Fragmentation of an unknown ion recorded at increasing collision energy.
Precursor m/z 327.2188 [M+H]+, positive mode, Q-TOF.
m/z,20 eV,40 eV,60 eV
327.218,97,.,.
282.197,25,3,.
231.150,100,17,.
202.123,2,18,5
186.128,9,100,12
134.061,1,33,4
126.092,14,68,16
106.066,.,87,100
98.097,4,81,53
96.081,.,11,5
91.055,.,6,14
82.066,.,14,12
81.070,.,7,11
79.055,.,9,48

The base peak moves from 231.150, C14H19N2O+, at the lowest energy to 106.066, C7H8N+, at the highest.
1. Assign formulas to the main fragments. 282.197 C18H24N3+; 231.150 C14H19N2O+; 202.123 C13H16NO+; 186.128 C13H16N+; 134.061 C8H8NO+; 126.092 C7H12NO+; 106.066 C7H8N+; 98.097 C6H12N+
2. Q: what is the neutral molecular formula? C19H26N4O
3. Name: 2-{2-[(3,5-dimethyl-1H-pyrazol-1-yl)methyl]piperidin-1-yl}-2-phenylacetamide
4. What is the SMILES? Cc1cc(C)n(CC2CCCCN2C(C(N)=O)c2ccccc2)n1
